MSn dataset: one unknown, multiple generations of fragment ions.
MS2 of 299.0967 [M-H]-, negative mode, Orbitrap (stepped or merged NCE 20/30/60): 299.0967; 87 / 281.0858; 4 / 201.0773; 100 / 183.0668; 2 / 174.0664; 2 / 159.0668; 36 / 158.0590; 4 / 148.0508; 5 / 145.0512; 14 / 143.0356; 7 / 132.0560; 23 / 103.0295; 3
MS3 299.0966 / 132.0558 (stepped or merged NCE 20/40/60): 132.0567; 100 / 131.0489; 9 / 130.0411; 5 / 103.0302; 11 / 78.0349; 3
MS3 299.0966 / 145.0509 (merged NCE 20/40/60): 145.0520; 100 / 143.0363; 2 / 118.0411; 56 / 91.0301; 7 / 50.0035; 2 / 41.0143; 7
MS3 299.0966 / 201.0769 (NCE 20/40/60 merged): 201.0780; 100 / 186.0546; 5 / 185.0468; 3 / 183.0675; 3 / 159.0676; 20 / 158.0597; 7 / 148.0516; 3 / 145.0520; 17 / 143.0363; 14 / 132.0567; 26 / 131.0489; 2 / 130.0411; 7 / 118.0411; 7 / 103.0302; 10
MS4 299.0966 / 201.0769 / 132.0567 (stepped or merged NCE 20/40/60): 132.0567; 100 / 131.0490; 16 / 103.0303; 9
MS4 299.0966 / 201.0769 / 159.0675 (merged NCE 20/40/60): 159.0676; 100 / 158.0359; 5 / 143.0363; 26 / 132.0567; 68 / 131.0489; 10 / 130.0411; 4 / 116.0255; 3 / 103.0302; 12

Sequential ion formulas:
C15H15N4OS-, minus C8H9NOS gives C7H6N3-
C15H15N4OS-, minus C8H10OS gives C7H5N4-
C15H15N4OS-, minus C5H6S gives C10H9N4O-, minus C3H3NO gives C7H6N3-
C15H15N4OS-, minus C5H6S gives C10H9N4O-, minus C2H2O gives C8H7N4-
Q: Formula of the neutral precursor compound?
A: C15H16N4OS
Q: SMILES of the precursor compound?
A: CC(O)(CNc1ncnc2cnccc12)Cc1ccsc1
